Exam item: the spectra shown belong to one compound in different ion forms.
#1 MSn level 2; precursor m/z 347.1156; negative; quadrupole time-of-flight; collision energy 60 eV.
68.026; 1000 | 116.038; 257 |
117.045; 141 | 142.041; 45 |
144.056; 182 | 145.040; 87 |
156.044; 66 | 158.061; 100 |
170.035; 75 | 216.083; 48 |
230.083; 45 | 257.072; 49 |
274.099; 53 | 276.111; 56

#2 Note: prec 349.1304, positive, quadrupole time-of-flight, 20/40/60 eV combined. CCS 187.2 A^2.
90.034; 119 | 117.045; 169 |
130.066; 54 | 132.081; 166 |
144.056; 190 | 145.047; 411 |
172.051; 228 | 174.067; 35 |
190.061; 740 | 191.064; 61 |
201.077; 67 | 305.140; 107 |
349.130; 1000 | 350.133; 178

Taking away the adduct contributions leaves 348.1229 from 347.1156 as [M-H]-, 348.1231 from 349.1304 as [M+H]+.
Molecular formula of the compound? C19H16N4O3
Label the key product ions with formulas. from the [M+H]+ precursor, 305.140 C18H17N4O+, 172.051 C9H6N3O+, 144.056 C8H6N3+, 132.081 C9H10N+, 90.034 C6H4N+
What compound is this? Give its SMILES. O=C(O)C1Cc2ccccc2CN1C(=O)c1cccc(-n2cncn2)c1
What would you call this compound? 2-[3-(1H-1,2,4-triazol-1-yl)benzoyl]-1,2,3,4-tetrahydroisoquinoline-3-carboxylic acid
